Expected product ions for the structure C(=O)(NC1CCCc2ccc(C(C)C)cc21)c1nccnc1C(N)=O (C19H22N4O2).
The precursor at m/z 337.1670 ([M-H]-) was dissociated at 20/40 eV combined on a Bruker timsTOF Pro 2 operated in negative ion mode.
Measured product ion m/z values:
m_z = 122.036 | rel = 14
m_z = 133.102 | rel = 7
m_z = 294.163 | rel = 100
m_z = 319.157 | rel = 3
m_z = 337.169 | rel = 26
CCS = 186.0
